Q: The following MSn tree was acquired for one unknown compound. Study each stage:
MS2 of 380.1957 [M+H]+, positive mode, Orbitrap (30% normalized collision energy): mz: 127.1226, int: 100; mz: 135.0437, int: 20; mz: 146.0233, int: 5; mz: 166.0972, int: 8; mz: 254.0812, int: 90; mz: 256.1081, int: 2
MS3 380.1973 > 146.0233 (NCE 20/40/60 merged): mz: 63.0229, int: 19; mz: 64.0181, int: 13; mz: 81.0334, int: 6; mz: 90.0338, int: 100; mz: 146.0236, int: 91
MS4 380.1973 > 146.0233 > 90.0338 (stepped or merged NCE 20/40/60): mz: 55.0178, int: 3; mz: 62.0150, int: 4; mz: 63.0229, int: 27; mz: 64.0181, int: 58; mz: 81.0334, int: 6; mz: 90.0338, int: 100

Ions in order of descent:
C22H26N3O3+ -(C14H22N2O)-> C8H4NO2+ -(C2O2)-> C6H4N+
Q: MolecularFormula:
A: C22H25N3O3
Q: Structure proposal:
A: COc1ccc(C(=O)Nc2ccccc2C(=O)N2CCN3CCCC3C2)cc1
